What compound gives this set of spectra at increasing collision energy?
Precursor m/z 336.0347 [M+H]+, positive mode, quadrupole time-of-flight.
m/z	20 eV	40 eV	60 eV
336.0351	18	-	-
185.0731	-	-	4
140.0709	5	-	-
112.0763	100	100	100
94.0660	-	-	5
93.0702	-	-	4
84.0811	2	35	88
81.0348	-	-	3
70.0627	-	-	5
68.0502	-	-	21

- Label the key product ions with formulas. 112.0763 C6H10NO+; 84.0811 C5H10N+; 68.0502 C4H6N+
- Formula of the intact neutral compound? C14H14BrN3O2
- So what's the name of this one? 3-[3-(3-bromophenyl)-1,2,4-oxadiazol-5-yl]-1,3-dimethylpyrrolidin-2-one
- SMILES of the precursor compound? CN1CCC(C)(c2nc(-c3cccc(Br)c3)no2)C1=O
